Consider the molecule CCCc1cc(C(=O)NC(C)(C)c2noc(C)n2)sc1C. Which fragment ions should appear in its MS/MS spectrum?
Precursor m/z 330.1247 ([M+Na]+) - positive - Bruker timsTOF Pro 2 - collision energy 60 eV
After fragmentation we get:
m/z: 77.0392; 79.0551; 95.0859; 110.0194; 111.0231; 138.0128; 139.0225; 167.0532
rel. int.: 14; 6; 10; 9; 6; 14; 10; 100
CCS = 189.7
